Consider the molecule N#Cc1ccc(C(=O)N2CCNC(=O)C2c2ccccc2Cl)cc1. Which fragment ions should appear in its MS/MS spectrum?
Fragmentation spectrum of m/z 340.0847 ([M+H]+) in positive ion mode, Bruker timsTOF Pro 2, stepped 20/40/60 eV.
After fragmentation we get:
#m/z, intensidade %
340.0853, 5
312.0897, 19
228.0759, 2
217.0840, 21
173.0715, 62
140.0268, 16
134.0729, 4
130.0294, 100
106.0780, 3
102.0341, 43
91.0546, 4
75.0233, 2
CCS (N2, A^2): 181.2
